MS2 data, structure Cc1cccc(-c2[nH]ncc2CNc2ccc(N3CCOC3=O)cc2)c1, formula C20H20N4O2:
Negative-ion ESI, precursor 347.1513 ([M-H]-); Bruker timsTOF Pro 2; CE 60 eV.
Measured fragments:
#Peak m/z | I | ion
105.0461 | 100 | C6H5N2-
131.0624 | 49 | C8H7N2-
131.0593 | 23 | 
133.0403 | 18 | C7H5N2O-
106.0668 | 18 | C7H8N-
134.0494 | 12 | C7H6N2O-
104.0383 | 8 | C6H4N2-
CCS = 195.7
